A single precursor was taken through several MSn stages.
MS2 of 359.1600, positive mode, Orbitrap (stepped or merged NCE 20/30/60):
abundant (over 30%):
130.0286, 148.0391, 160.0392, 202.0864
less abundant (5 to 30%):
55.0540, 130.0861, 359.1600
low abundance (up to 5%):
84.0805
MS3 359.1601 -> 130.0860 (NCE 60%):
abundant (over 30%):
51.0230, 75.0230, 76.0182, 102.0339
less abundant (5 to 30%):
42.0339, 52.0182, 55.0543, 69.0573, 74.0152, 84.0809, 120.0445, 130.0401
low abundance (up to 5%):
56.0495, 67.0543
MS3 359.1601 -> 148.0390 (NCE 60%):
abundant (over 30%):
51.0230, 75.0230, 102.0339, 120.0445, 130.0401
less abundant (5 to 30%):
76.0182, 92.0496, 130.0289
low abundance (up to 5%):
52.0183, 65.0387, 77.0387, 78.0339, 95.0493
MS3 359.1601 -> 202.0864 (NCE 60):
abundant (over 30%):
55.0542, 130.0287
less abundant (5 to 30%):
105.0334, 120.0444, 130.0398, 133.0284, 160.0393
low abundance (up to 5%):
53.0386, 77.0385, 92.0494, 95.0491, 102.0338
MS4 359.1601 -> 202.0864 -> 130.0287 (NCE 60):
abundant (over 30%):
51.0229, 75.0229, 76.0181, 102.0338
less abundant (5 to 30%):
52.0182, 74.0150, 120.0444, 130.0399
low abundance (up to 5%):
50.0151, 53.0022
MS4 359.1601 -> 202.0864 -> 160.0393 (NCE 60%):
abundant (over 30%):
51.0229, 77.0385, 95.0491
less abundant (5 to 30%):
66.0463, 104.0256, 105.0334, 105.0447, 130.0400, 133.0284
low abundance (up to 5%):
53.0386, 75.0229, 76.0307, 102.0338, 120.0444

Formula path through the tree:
C19H23N2O5+ -(C13H11NO3)-> C6H12NO2+
C19H23N2O5+ -(C11H17NO3)-> C8H6NO2+
C19H23N2O5+ -(C7H11NO3)-> C12H12NO2+ -(C4H8O)-> C8H4NO+
C19H23N2O5+ -(C7H11NO3)-> C12H12NO2+ -(C3H6)-> C9H6NO2+
ADDUCT	[M+H]+
FORMULA	C19H22N2O5
SMILES	CC(C)C(C(=O)N1CCC(C)(C(=O)O)C1)N1C(=O)c2ccccc2C1=O
